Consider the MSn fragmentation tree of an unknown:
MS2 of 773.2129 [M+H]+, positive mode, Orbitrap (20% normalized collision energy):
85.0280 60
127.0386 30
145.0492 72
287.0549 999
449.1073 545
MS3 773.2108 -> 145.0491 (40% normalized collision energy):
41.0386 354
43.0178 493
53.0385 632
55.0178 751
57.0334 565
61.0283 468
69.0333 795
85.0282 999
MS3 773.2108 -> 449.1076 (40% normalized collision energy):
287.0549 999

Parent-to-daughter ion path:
C33H41O21+ -(C27H32O17)-> C6H9O4+
C33H41O21+ -(C12H20O10)-> C21H21O11+
Formula: C33H40O21
Class: Phenylpropanoids and polyketides > Flavonoids
Smiles: O=c1c(OC2OC(CO)C(O)C(O)C2OC2OC(CO)C(O)C(O)C2O)c(-c2ccc(O)cc2)oc2cc(OC3OC(CO)C(O)C(O)C3O)cc(O)c12
Name: Kaempferol 3-sophoroside-7-glucoside
